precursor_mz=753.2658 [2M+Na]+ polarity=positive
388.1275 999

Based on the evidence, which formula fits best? C20H19N3O4. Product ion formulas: 388.1275 C20H19N3NaO4+. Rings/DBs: 13. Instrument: Bruker timsTOF Pro 2. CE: stepped 20/40/60 eV. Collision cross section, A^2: 259.5.
